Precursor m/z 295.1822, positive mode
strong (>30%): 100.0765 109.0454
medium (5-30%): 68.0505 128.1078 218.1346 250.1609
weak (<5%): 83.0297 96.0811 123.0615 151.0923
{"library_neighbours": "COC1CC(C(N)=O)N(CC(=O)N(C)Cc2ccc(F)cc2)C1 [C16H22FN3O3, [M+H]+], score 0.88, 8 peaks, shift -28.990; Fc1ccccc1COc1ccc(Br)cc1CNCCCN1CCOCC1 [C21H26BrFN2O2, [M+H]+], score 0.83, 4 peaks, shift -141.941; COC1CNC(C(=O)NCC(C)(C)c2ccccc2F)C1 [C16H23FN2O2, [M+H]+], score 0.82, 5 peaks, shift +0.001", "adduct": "[M+H]+", "formula": "C16H23FN2O2", "fragments": "250.1609 C15H21FNO+, 128.1078 C7H14NO+, 109.0454 C7H6F+, 100.0765 C5H10NO+, 68.0505 C4H6N+", "groups": "amide, methoxy, tertiary amine, benzene ring, pyrrolidine, aryl fluoride", "smiles": "COC1CC(C(N)=O)N(C(C)CCc2cccc(F)c2)C1", "instrument": "Bruker timsTOF Pro 2", "collision_energy": "40 eV", "ccs": "165.0"}
